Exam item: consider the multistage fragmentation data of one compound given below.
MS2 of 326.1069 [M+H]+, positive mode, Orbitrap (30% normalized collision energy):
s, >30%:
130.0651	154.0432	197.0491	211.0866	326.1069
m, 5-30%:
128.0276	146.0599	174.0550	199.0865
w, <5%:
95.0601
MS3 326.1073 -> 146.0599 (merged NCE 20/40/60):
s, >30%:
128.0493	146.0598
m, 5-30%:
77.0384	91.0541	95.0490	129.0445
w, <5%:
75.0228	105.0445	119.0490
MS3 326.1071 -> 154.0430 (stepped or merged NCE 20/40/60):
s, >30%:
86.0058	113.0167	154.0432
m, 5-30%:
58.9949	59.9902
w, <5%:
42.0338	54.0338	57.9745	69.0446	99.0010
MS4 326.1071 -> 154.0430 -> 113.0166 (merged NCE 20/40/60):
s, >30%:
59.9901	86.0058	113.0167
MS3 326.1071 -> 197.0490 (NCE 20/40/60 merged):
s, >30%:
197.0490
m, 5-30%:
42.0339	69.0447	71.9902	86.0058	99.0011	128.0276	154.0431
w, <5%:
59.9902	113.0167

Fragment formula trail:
C16H16N5OS+ -(C10H8N2O)-> C6H8N3S+ -(C2H3N)-> C4H5N2S+
C16H16N5OS+ -(C9H7N)-> C7H9N4OS+
Formula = C16H15N5OS
Smiles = Cc1nnc(N2CC(NC(=O)c3ccc4ccccc4n3)C2)s1
